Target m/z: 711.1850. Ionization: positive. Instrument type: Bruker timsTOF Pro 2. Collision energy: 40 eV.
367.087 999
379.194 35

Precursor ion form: [2M+Na]+
What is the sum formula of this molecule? C18H14F2N2O3
